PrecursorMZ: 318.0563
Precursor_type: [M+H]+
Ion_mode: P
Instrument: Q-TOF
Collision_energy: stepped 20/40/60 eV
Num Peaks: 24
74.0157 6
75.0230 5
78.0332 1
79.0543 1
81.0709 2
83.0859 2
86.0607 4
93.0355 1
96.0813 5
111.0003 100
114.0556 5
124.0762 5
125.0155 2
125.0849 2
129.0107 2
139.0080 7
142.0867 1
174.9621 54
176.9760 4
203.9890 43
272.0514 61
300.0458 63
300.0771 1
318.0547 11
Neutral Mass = 317.0489
Precursor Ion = C13H17ClNO4S+
Fragments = 300.0458 C13H15ClNO3S+, 272.0514 C12H15ClNO2S+, 203.9890 C7H7ClNO2S+, 174.9621 C6H4ClO2S+, 111.0003 C6H4Cl+
Neutral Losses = H2O (water) to 300.0458, CH2O2 (formic acid (or H2O + CO)) to 272.0514
Formula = C13H16ClNO4S
Rdbe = 6
Groups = carboxylic acid, sulfonamide, benzene ring, pyrrolidine, aryl chloride
Smiles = CCC1C(C(=O)O)CCN1S(=O)(=O)c1cccc(Cl)c1
Name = 1-(3-chlorobenzenesulfonyl)-2-ethylpyrrolidine-3-carboxylic acid
